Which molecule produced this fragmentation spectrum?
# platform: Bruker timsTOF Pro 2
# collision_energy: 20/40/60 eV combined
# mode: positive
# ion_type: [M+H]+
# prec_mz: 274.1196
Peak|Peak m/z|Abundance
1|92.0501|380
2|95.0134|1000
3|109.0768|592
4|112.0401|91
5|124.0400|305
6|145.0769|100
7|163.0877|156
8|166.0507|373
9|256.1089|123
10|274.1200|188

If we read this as [M+H]+, the neutral should be 274.1196 - 1.0073 = 273.1123 Da.
Formula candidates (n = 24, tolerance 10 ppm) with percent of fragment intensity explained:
C11H16FN3O4 -0.6 ppm, 93%
C14H15N3O3 +3.6 ppm, 100%
C8H16N7O2P +7.4 ppm, 88%
C11H19N3O3S -8.7 ppm, 93%
C14H15N3O3 explains the most fragment signal, so it is taken as the formula (+3.6 ppm, 9 rings plus double bonds).
Explaining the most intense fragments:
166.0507 C8H8NO3+, loss of C6H8N2
124.0400 C6H6NO2+, loss of C8H10N2O
109.0768 C6H9N2+, loss of C8H7NO3
95.0134 C5H3O2+, loss of C9H13N3O
92.0501 C6H6N+, loss of C8H10N2O3
Likely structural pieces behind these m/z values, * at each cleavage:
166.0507 *C(=O)CCNC(=O)c1ccco1
124.0400 *CNC(=O)c1ccco1
109.0768 *NCc1ccccn1
95.0134 *C(=O)c1ccco1
All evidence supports C14H15N3O3 with the connectivity O=C(CCNC(=O)c1ccco1)NCc1ccccn1.
